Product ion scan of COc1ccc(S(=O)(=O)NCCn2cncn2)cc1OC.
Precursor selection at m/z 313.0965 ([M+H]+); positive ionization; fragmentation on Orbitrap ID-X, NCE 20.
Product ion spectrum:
# dominant (over 30%)
244.064 [C10H14NO4S+]; 313.097 [C12H17N4O4S+]
# intermediate (5 to 30%)
70.040 [C2H4N3+]; 109.065 [C7H9O+]; 137.060 [C8H9O2+]; 138.067 [C8H10O2+]; 175.028 [C4H7N4O2S+]; 219.032
# minor (up to 5%)
153.054; 201.022 [C8H9O4S+]
